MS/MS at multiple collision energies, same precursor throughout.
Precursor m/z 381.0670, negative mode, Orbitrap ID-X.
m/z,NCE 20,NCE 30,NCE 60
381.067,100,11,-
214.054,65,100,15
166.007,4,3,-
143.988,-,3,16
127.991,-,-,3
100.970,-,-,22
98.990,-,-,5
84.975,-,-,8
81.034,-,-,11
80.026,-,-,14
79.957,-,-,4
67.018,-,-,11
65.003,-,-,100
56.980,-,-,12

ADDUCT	[M-H]-
FRAGMENTS	214.054 C9H12NO3S-; 100.970 C3HO2S-; 81.034 C5H5O-
FORMULA	C17H19ClN2O4S
SMILES	Cc1ccc(Cl)cc1NC(=O)c1cc(S(=O)(=O)N2CCCC2)c(C)o1
